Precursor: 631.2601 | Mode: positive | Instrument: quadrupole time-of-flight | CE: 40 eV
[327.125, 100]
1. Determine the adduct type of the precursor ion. [2M+Na]+
2. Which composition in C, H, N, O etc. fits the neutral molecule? C15H20N4OS
3. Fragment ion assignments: 327.125 C15H20N4NaOS+
4. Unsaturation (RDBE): 8
